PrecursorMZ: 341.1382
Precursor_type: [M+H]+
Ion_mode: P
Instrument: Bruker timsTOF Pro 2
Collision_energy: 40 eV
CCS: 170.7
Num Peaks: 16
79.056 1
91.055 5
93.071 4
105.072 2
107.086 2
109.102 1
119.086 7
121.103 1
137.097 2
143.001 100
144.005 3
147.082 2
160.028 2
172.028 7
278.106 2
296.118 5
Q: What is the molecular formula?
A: C15H21ClN4O3
Q: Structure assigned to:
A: (2R,5S)-5-[1-(4-chloro-1-methyl-1H-pyrazole-5-carbonyl)piperidin-4-yl]oxolane-2-carboxamide
Q: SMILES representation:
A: Cn1ncc(Cl)c1C(=O)N1CCC(C2CCC(C(N)=O)O2)CC1
